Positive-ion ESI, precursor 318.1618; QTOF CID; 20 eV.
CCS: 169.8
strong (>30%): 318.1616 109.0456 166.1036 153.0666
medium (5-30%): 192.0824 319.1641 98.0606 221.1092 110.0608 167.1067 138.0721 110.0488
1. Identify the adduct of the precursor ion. [M+H]+
2. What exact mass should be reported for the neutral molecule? 317.1540
3. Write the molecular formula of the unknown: C17H20FN3O2
4. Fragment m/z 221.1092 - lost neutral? C5H7NO
5. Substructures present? urea, benzene ring, aryl fluoride
6. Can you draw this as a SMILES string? Cc1noc(C)c1CNC(=O)N(Cc1cccc(F)c1)C1CC1
